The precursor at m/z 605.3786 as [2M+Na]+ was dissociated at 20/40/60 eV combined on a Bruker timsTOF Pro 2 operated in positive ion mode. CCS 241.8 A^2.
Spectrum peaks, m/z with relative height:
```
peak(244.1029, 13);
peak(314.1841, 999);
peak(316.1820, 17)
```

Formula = C16H25N3O2
